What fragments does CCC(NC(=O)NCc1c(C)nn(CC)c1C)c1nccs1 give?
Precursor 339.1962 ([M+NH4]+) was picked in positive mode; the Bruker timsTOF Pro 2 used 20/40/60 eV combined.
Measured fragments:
79.0293 11 C4H3N2+
106.0401 11
117.0703 16
133.0512 38
134.0968 41
161.0460 43
276.1241 10 C13H18N5S+
294.1361 100 C13H20N5OS+
